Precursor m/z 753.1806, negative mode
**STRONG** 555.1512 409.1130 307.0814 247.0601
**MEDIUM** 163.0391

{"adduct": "[M+Cl]-", "neutral_mass": "718.2109", "formula": "C34H38O17", "fragments": "555.1512 C28H27O12-, 409.1130 C19H21O10-, 307.0814 C15H15O7-, 247.0601 C13H11O5-", "class": "Organooxygen compounds", "smiles": "OC1C(Oc2cc(C)c(-c3cc(OC)cc(=O)o3)c(OC3OC(CO)C(O)C(O)C3OC(=O)C=Cc3ccc(O)cc3)c2)OC(CO)C(O)C1O", "name": "Aloenin B", "instrument": "Orbitrap ID-X", "collision_energy": "NCE 20"}
